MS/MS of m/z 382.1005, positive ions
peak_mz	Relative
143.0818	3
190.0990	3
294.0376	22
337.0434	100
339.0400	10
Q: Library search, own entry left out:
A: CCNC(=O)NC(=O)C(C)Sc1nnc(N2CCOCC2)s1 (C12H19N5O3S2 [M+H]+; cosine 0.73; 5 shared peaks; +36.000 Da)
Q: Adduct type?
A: [M+H]+
Q: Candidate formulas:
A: C15H19N5O3S2 (+0.8 ppm), C18H13ClFN7 (+7.1 ppm), C25H13F2NO (-8.7 ppm), C19H21Cl2NO3 (+8.9 ppm); 151 CHNOPSFCl formulas within 10 ppm
Q: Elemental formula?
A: C15H19N5O3S2
Q: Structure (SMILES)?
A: CCNC(=O)NC(=O)C(C)Sc1nnc(Nc2ccccc2OC)s1
Q: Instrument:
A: Bruker timsTOF Pro 2
Q: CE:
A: 20 eV
Q: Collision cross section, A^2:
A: 192.5
